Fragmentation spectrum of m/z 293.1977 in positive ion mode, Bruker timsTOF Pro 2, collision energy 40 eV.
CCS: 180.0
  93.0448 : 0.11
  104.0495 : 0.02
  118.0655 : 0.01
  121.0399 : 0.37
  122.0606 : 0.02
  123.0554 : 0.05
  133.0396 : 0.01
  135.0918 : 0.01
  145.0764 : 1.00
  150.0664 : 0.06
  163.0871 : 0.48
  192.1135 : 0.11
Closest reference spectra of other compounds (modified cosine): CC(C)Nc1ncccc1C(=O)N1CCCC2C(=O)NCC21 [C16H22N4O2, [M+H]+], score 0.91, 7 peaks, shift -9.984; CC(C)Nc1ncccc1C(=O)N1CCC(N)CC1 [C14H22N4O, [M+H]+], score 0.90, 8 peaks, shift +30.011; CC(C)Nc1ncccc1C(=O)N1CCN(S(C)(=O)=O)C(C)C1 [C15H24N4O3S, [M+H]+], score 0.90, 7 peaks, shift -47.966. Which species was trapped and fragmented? [M+H]+. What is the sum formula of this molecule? C15H24N4O2. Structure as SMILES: CC(C)CNC(=O)CNC(=O)c1cccnc1NC(C)C.
